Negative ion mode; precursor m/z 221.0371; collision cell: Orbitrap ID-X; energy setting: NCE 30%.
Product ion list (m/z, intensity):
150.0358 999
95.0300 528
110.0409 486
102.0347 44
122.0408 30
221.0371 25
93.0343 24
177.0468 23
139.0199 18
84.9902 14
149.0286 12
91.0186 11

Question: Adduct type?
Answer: [M-H]-
Question: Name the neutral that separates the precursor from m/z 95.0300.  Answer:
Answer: C4H2N2O3
Question: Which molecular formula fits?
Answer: C10H7FN2O3
Question: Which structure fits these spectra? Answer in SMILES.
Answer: O=C(O)c1nn(-c2cccc(F)c2)cc1O
